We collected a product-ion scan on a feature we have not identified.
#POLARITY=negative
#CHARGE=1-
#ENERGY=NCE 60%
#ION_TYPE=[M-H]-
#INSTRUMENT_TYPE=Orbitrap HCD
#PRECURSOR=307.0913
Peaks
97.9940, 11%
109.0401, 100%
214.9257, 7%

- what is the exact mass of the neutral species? 308.0983
- Formula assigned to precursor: C18H15N2OS-
- Assign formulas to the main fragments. 97.9940 C3H2N2S-
- Label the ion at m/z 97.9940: C3H2N2S-
- Which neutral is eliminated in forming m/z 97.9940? C15H13O
- What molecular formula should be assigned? C18H16N2OS
- Determine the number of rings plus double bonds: 12
- Predicted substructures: amide; benzene ring; thiazole
- Structural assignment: c1(Cc2cnc(NC(=O)C3CC3)s2)cccc2ccccc12
